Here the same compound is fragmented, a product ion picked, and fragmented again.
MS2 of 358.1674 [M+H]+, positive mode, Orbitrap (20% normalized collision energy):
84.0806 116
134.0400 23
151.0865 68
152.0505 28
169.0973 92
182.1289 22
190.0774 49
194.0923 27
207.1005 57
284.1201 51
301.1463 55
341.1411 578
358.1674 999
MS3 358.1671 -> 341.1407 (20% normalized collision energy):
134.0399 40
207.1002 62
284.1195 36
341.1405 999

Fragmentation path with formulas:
C18H21FN5O2+ -(H3N)-> C18H18FN4O2+
Formula: C18H20FN5O2
Class: Benzonitriles
Smiles: Cn1c(=O)cc(N2CCCC(N)C2)n(Cc2cc(F)ccc2C#N)c1=O
Name: Trelagliptin
